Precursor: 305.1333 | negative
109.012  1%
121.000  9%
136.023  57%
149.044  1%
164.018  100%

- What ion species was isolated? [M-H]-
- Exact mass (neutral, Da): 306.1402
- Anyone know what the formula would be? C16H22N2O2S
- Molecular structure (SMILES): Cc1cc(SC(C)(C)C)ccc1NC(=O)C1CCC(=O)N1
- Which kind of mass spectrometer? Bruker timsTOF Pro 2
- Energy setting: 60 eV
- Collision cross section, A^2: 181.2
